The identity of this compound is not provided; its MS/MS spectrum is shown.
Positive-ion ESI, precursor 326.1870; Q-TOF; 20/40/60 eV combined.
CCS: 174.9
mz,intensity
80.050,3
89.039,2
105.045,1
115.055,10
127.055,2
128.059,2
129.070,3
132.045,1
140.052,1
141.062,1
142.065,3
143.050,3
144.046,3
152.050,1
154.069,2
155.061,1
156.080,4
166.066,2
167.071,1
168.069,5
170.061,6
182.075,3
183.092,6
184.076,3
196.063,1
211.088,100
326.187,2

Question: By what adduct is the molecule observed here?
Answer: [M+H]+
Question: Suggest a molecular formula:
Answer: C19H23N3O2
Question: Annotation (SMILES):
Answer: COC1CC(N(C)Cc2cn(C)nc2-c2cc3ccccc3o2)C1
Question: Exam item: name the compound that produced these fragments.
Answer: (1s,3s)-N-{[3-(1-benzofuran-2-yl)-1-methyl-1H-pyrazol-4-yl]methyl}-3-methoxy-N-methylcyclobutan-1-amine
